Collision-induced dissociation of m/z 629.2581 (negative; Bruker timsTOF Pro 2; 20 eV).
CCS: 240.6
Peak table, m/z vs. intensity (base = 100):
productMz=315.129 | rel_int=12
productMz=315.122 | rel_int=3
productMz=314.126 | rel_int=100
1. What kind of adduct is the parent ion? [2M-H]-
2. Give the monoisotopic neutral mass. 315.1331
3. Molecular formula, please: C15H17N5O3
4. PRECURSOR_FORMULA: C30H33N10O6-
5. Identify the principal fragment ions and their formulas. 314.126 C15H16N5O3-
6. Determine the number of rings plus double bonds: 10
